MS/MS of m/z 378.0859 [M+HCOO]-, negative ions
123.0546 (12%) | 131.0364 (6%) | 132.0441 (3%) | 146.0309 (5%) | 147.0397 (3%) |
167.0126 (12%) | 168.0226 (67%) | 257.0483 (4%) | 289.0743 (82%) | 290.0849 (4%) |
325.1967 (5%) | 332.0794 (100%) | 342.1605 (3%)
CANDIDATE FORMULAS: C11H21F2NO4S2 (-0.9 ppm), C16H16ClN3O3 (-1.0 ppm), C14H20FNO3S2 (+2.5 ppm), C14H15N5O3S (-5.6 ppm), C13H15F3N3O2P (+6.9 ppm); 72 CHNOPSFCl formulas within 10 ppm
FORMULA: C16H16ClN3O3
NAME: 3-(4-chloro-2,3-dihydro-1-benzofuran-3-yl)-1-[(4-methoxypyridin-3-yl)methyl]urea
SMILES: O1CC(NC(=O)NCc2cnccc2OC)c2c(Cl)cccc21
INSTRUMENT: Bruker timsTOF Pro 2
COLLISION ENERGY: stepped 20/40/60 eV
CCS: 185.1
